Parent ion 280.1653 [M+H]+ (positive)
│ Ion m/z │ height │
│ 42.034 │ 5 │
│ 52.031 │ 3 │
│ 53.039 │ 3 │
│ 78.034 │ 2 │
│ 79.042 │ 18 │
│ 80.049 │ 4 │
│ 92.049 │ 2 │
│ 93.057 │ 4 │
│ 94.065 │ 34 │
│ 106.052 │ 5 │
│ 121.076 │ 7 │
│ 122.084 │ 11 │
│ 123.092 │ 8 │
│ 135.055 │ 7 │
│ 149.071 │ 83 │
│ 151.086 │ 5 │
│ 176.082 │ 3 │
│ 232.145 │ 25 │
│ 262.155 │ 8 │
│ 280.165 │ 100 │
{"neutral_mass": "279.1583", "formula": "C14H21N3O3", "groups": "amide; alcohol; pyridine", "smiles": "CN(C)c1ccc(C(=O)NCC2(O)CCOCC2)cn1", "instrument": "Orbitrap ID-X, MSn scans merged into one pseudo-MS2", "collision_energy": "stepped or merged NCE 20/40/45/60"}
